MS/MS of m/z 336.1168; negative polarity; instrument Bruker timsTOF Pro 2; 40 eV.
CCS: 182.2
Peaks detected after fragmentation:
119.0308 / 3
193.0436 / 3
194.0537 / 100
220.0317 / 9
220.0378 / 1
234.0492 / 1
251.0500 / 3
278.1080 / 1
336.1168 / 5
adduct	[M-H]-
formula	C16H17F2N3O3
smiles	O=C(COCC1CCCO1)Nc1cc(-c2c(F)cccc2F)[nH]n1
